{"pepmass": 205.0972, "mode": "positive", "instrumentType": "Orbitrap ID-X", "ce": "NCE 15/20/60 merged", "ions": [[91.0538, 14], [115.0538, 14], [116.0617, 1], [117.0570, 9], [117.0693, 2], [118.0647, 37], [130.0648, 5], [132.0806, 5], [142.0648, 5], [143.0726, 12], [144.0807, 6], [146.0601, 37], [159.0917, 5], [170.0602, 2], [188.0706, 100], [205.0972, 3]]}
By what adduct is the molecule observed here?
[M+H]+
Neutral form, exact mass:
204.0899
Which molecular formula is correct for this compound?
C11H12N2O2
Resolved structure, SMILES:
c1[nH]c2ccccc2c1CC(N)C(=O)O
Known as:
D-Tryptophan
Natural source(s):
Atractylodes lancea, Solanum lycopersicum, Caenorhabditis elegans and others
